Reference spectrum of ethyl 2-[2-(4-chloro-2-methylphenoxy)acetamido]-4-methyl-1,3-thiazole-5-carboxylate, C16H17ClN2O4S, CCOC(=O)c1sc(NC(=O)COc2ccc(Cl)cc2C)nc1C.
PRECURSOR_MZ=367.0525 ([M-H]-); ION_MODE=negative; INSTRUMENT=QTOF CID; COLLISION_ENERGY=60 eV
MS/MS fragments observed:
{141.0111, 100%} C7H6ClO-
{165.0216, 11%}
{105.0335, 7%} C7H5O-
{107.0240, 5%}
{111.0014, 2%} C6H4Cl-
CCS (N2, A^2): 192.8
